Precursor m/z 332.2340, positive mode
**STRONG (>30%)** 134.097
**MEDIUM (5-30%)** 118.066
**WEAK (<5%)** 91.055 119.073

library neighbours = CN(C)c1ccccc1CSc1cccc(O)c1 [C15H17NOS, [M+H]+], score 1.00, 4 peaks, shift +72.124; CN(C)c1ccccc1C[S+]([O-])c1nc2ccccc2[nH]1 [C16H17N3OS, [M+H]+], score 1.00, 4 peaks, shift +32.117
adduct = [M+H]+
neutral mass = 331.2260
formula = C19H29N3O2
smiles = CN(C)c1ccccc1CN1CCCCC1C(=O)N1CCOCC1
name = N,N-dimethyl-2-{[2-(morpholine-4-carbonyl)piperidin-1-yl]methyl}aniline
instrument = Bruker timsTOF Pro 2
collision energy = 40 eV
ccs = 178.8
